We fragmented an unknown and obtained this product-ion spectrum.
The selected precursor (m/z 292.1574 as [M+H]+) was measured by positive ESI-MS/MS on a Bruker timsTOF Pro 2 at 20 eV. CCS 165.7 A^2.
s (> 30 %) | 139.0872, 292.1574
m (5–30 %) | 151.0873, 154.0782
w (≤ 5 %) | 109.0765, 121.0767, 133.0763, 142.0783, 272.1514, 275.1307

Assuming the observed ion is [M+H]+, M is 292.1574 - 1.0073 = 291.1501 Da.
Of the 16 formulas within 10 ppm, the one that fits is C14H18FN5O (+2.0 ppm, RDBE 8).
My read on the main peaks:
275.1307 C14H16FN4O+, loss of ammonia (H3N)
154.0782 C7H9FN3+, loss of C7H10N2O
151.0873 C8H11N2O+, loss of C6H8FN3
142.0783 C6H9FN3+, loss of C8H10N2O
139.0872 C7H11N2O+, loss of C7H8FN3
For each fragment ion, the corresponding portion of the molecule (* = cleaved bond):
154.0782 *CNc1ncnc(CC)c1F
151.0873 *CC1CCOC1c1ncc[nH]1
142.0783 *Nc1ncnc(CC)c1F
139.0872 *C1CCOC1c1ncc[nH]1
Spectrum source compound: CCc1ncnc(NCC2CCOC2c2ncc[nH]2)c1F, C14H18FN5O.
